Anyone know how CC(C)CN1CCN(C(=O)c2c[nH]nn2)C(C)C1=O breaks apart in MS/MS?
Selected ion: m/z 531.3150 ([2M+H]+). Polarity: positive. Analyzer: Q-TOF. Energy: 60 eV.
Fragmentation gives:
Intermediate: 68.050 70.030 82.066 96.021 111.056 139.087 141.139 165.077 165.103 167.081 169.134 172.155 209.130 | Dominant: 100.113 137.072 139.062 195.125
CCS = 227.2
